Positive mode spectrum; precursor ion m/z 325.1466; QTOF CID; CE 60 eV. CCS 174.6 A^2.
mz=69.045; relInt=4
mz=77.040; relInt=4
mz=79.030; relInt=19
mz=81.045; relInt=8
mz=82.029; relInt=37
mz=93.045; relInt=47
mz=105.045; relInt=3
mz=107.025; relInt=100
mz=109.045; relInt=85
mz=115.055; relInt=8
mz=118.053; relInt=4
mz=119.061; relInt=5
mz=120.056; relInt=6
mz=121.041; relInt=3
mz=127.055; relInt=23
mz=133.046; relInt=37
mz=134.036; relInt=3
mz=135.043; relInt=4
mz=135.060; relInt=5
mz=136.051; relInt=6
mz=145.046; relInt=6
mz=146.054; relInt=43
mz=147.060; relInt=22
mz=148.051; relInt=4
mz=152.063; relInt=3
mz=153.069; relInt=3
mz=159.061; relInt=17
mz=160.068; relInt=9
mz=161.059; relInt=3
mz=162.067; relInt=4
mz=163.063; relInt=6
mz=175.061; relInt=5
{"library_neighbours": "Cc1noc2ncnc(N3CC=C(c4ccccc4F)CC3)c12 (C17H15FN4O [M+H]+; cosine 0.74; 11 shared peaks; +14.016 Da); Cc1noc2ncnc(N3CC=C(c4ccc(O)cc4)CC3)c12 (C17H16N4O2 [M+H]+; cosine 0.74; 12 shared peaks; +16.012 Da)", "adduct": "[M+H]+", "candidate_formulas": "C18H17FN4O (+2.1 ppm), C11H14F2N10 (+6.9 ppm), C15H21FN4OS (-8.3 ppm); 44 CHNOPSFCl formulas within 10 ppm", "formula": "C18H17FN4O", "fragments": "163.063 C7H7N4O+, 160.068 C11H9F+, 159.061 C11H8F+, 147.060 C10H8F+, 146.054 C10H7F+, 133.046 C9H6F+, 127.055 C10H7+, 109.045 C7H6F+", "smiles": "Cc1noc2ncnc(N3CC4(CCC4)C3c3ccc(F)cc3)c12", "name": "1-(4-fluorophenyl)-2-{3-methyl-[1,2]oxazolo[5,4-d]pyrimidin-4-yl}-2-azaspiro[3.3]heptane"}
